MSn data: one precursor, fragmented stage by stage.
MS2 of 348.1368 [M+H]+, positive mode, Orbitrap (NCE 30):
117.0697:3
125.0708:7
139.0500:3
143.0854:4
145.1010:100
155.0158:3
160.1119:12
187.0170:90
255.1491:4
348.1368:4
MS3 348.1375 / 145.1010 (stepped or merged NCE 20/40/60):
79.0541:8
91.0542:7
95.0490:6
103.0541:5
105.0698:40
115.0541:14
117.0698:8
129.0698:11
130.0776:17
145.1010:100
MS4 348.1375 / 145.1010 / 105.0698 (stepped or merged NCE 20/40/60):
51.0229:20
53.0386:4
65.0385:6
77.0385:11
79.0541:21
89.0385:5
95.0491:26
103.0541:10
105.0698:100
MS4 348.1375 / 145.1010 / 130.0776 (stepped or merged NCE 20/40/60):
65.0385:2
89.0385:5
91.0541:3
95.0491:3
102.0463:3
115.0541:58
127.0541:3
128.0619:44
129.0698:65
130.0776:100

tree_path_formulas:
C17H22N3O3S+, minus C6H9N3O3S gives C11H13+, minus C3H4 gives C8H9+
C17H22N3O3S+, minus C6H9N3O3S gives C11H13+, minus CH3 gives C10H10+
- MolecularFormula: C17H21N3O3S
- Give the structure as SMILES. S(=O)(=O)(c1cnn2c1OCCC2)N1CCCC1c1cccc(C)c1
